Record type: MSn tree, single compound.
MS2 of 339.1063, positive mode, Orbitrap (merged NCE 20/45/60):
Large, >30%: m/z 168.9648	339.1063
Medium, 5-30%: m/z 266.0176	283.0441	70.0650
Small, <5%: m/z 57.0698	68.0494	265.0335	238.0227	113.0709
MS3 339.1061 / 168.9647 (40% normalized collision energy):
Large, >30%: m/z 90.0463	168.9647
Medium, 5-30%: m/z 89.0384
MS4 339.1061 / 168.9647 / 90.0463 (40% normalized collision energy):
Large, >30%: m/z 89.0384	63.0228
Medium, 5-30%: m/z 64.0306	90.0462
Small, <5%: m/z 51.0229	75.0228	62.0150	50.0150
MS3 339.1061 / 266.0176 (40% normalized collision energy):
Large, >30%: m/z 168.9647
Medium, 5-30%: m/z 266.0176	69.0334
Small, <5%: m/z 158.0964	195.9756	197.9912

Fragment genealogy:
C16H24BrN2O+, minus C9H18N2O gives C7H6Br+, minus Br gives C7H6+
C16H24BrN2O+, minus C4H11N gives C12H13BrNO+
Anyone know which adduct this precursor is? [M+H]+. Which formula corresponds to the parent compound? C16H23BrN2O. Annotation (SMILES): c1cccc(Br)c1CN1CCC(C(=O)NC(C)(C)C)C1.
